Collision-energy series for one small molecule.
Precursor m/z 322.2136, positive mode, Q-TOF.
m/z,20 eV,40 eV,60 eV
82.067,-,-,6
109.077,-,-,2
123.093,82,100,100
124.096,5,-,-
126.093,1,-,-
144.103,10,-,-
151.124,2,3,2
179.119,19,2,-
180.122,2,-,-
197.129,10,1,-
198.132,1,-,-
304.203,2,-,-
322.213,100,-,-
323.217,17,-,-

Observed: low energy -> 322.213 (C17H28N3O3+) base peak; high energy -> 123.093 (C7H11N2+) base peak.
Adduct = [M+H]+
Fragments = 179.119 C10H15N2O+; 144.103 C7H14NO2+; 123.093 C7H11N2+
Formula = C17H27N3O3
Smiles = Cc1nn(C)c(C)c1CC(C)C(=O)N(CC(C)C(=O)O)C1CC1
Name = 3-{N-cyclopropyl-2-[(1,3,5-trimethyl-1H-pyrazol-4-yl)methyl]propanamido}-2-methylpropanoic acid
